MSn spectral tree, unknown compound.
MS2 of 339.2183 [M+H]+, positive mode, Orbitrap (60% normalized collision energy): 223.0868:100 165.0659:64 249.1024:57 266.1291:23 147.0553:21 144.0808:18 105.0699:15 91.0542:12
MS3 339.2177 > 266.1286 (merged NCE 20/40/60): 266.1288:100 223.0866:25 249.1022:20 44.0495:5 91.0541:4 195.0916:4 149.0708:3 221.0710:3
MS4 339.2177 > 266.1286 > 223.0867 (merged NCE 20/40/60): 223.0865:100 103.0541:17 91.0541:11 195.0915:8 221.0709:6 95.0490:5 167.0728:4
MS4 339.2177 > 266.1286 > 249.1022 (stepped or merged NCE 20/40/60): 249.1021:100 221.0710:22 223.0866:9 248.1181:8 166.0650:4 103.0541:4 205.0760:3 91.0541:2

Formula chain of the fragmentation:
C20H27N4O+ -(C4H11N)-> C16H16N3O+ -(C2H5N)-> C14H11N2O+
C20H27N4O+ -(C4H11N)-> C16H16N3O+ -(H3N)-> C16H13N2O+
Question: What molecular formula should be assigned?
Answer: C20H26N4O
Question: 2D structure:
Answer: CCN(CC)C(=O)c1cccnc1N1CCNC(c2ccccc2)C1
Question: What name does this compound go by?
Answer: N,N-DIETHYL-2-(3-PHENYLPIPERAZIN-1-YL)PYRIDINE-3-CARBOXAMIDE
